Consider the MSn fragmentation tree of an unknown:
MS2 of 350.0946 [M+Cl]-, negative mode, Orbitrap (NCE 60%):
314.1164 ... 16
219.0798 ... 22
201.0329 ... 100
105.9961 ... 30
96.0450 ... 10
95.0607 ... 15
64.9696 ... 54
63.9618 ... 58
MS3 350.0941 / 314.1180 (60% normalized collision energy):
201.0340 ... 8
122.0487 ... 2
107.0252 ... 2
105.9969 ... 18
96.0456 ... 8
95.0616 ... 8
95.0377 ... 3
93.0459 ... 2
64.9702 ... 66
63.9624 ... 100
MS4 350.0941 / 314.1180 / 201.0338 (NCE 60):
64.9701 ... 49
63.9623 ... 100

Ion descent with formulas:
C13H21ClN3O4S-, minus ClH gives C13H20N3O4S-, minus C6H11NO gives C7H9N2O3S-
Question: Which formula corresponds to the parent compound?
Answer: C13H21N3O4S
Question: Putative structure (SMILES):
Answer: Cc1noc(C)c1S(=O)(=O)NC1CN(C2CCOCC2)C1
Question: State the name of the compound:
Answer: 3,5-Dimethyl-N-[1-(oxan-4-yl)azetidin-3-yl]-1,2-oxazole-4-sulfonamide
